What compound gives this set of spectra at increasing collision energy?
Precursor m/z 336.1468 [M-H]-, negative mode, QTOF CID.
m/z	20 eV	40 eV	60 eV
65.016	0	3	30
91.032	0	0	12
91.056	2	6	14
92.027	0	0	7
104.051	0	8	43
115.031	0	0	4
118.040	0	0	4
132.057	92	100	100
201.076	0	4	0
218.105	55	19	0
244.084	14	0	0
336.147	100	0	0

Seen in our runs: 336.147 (C18H18N5O2-) tops the low-energy scan, 132.057 (C7H6N3-) tops the high-energy scan.
Determine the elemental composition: C18H19N5O2. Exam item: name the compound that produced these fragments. N-[2-({5-methylpyrazolo[1,5-a]pyrimidin-3-yl}formamido)ethyl]-2-phenylacetamide. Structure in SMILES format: Cc1ccn2ncc(C(=O)NCCNC(=O)Cc3ccccc3)c2n1.
